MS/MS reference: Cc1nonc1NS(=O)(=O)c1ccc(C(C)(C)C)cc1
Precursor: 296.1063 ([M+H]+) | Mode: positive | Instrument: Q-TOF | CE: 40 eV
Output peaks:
77.0401	56
79.0552	36
91.0551	592
93.0710	91
103.0553	34
105.0707	887
115.0552	86
117.0701	68
118.0787	128
131.0861	153
133.1020	999
151.1132	36
161.1080	247
181.0691	23
197.0636	34
